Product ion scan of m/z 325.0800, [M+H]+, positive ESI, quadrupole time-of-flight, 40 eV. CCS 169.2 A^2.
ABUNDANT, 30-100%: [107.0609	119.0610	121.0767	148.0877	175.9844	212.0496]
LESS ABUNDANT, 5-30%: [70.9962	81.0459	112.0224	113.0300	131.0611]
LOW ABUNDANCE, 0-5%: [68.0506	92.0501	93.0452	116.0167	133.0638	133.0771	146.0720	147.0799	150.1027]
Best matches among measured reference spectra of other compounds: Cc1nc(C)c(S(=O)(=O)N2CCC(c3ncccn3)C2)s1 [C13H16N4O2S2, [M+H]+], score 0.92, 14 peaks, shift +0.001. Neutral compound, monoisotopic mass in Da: 324.0715. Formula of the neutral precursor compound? C13H16N4O2S2. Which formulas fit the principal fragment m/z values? 212.0496 C8H10N3O2S+, 175.9844 C5H6NO2S2+, 148.0877 C8H10N3+, 121.0767 C7H9N2+, 119.0610 C7H7N2+, 113.0300 C5H7NS+, 112.0224 C5H6NS+, 107.0609 C6H7N2+. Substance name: 2-{1-[(2,4-dimethyl-1,3-thiazol-5-yl)sulfonyl]pyrrolidin-3-yl}pyrazine. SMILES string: c1(C)nc(C)c(S(=O)(=O)N2CCC(c3cnccn3)C2)s1.
